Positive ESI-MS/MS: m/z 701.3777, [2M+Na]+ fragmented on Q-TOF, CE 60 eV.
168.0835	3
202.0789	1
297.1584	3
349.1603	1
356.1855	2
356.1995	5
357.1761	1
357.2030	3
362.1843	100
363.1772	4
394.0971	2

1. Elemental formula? C20H25N3O2
2. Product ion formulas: 362.1843 C20H25N3NaO2+
3. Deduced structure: COCC1CCCN(C(=O)NCc2ccc(-c3cccnc3)cc2)C1
